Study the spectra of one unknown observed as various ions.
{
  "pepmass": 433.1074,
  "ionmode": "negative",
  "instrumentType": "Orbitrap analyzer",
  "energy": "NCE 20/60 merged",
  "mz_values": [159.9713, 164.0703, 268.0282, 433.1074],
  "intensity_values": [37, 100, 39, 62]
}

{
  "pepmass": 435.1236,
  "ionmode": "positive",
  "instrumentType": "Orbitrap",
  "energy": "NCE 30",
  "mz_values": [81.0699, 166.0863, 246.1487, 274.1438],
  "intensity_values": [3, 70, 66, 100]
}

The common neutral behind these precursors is 434.1147 from 433.1074 as [M-H]-, 434.1163 from 435.1236 as [M+H]+.
{"formula": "C22H24Cl2N2O3", "smiles": "O=C(Nc1ccc(Cl)c(Cl)c1)C1CCC(N2C(=O)C3C4CCC(C4)C3C2=O)CC1"}
